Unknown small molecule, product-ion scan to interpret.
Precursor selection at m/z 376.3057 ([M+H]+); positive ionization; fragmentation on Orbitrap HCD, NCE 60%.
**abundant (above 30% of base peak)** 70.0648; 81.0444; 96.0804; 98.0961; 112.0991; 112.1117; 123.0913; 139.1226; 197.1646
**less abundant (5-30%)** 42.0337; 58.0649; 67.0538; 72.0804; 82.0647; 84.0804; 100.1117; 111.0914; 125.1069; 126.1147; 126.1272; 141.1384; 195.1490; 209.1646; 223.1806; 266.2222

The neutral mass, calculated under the [M+H]+ assumption, is 376.3057 - 1.0073 = 375.2984 Da.
The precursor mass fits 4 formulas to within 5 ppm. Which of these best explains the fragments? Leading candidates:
C20H41NO5 -0.1 ppm, 36%
C21H45NS2 -2.4 ppm, 36%
C21H42FNOS +3.5 ppm, 43%
C21H37N5O -3.7 ppm, 100%
C21H42FNOS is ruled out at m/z 81.0444, a fragment that C21H37N5O explains as C4H5N2+.
Fragment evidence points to C21H37N5O; deviation -3.7 ppm, 6 rings plus double bonds.
Product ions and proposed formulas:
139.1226 C8H15N2+, loss of C13H23N3O
123.0913 C7H11N2+, loss of C14H27N3O
112.1117 C7H14N+, loss of C14H24N4O
112.0991 C6H12N2+, loss of C15H26N3O
98.0961 C6H12N+, loss of C15H26N4O
81.0444 C4H5N2+, loss of C17H33N3O
70.0648 C4H8N+, loss of C17H30N4O
Pieces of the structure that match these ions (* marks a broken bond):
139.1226 *CN1CCCN(C(*)C)CC1
123.0913 *Cc1nccn1C(C)C
112.0991 *CN1CCCN(*)CC1
98.0961 *N1CCCCCC1
Annotation: CC(C(=O)N1CCCCCC1)N1CCCN(Cc2nccn2C(C)C)CC1, C21H37N5O
